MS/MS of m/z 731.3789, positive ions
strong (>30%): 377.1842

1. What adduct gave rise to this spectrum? [2M+Na]+
2. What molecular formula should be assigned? C21H26N2O3
3. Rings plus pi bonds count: 10
4. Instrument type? Bruker timsTOF Pro 2
5. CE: 60 eV
6. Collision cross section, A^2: 268.3
